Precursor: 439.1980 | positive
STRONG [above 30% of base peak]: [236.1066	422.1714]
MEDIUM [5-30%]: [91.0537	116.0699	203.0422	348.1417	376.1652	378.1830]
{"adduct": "[M+H]+", "formula": "C23H26N4O5", "precursor_ion": "C23H27N4O5+", "diagnostic_ions": "91.0537 = benzyl/tropylium", "class": "Organic acids and derivatives > Carboxylic acids and derivatives > Amino acids, peptides, and analogues", "groups": "carboxylic acid, amide, urea, benzene ring, indole", "smiles": "NC(=O)NCCCC(NC(=O)Cn1ccc2ccc(OCc3ccccc3)cc21)C(=O)O", "name": "EiM08-12174", "instrument": "Orbitrap ID-X", "collision_energy": "NCE 20"}
